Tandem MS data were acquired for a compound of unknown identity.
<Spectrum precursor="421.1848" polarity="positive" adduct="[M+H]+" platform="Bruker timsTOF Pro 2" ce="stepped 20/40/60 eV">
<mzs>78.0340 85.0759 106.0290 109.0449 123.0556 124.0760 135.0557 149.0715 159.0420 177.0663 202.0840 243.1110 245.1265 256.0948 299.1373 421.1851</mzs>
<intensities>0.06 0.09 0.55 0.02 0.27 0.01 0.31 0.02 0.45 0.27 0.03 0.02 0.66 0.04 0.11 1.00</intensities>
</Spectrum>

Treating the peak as [M+H]+ leaves a neutral of 421.1848 - 1.0073 = 420.1775 Da.
154 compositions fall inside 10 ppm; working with C21H23F3N4O2 (+0.5 ppm; RDBE 11).
Given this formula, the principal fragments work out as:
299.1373 C15H18F3N2O+, loss of C6H6N2O
245.1265 C12H16F3N2+, loss of C9H8N2O2
177.0663 C9H9N2O2+, loss of C12H15F3N2
159.0420 C8H6F3+, loss of C13H18N4O2
135.0557 C7H7N2O+, loss of C14H17F3N2O
123.0556 C6H7N2O+, loss of C15H17F3N2O
106.0290 C6H4NO+, loss of C15H20F3N3O
85.0759 C4H9N2+, loss of C17H15F3N2O2
78.0340 C5H4N+, loss of C16H20F3N3O2
Matched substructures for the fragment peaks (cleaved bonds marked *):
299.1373 *CCC(=O)N1CCN(Cc2cccc(C(F)(F)F)c2)CC1
245.1265 *N1CCN(Cc2cccc(C(F)(F)F)c2)CC1
177.0663 *C(=O)CCNC(=O)c1ccncc1
159.0420 *Cc1cccc(C(F)(F)F)c1
Thus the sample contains N-[3-oxo-3-(4-{[3-(trifluoromethyl)phenyl]methyl}piperazin-1-yl)propyl]pyridine-4-carboxamide (C21H23F3N4O2), drawn as O=C(NCCC(=O)N1CCN(Cc2cccc(C(F)(F)F)c2)CC1)c1ccncc1.
